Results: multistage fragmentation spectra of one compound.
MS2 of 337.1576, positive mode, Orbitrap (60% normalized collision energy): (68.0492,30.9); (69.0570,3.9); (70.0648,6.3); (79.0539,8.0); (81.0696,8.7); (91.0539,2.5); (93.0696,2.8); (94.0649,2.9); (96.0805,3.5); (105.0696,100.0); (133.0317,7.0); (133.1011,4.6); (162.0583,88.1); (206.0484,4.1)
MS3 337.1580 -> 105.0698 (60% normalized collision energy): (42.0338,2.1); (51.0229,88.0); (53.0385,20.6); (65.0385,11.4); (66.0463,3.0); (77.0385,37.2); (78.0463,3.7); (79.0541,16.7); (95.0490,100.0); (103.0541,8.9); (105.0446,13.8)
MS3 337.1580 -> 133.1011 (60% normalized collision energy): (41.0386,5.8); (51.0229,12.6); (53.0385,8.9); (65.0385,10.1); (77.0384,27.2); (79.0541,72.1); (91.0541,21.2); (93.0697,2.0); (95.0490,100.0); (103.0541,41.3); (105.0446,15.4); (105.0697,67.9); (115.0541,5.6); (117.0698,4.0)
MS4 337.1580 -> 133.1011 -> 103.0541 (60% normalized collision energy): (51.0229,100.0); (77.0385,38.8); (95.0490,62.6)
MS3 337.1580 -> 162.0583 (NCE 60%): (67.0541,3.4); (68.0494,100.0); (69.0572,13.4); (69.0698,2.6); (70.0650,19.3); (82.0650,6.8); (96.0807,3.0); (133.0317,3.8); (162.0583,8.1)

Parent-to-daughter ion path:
C17H25N2O3S+ -(C9H16N2O3S)-> C8H9+
C17H25N2O3S+ -(C7H12N2O3S)-> C10H13+ -(C2H6)-> C8H7+
C17H25N2O3S+ -(C11H13NO)-> C6H12NO2S+
ADDUCT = [M+H]+
FORMULA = C17H24N2O3S
SMILES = CC(C)c1ccccc1CNC(=O)N1CC2CCS(=O)(=O)C2C1
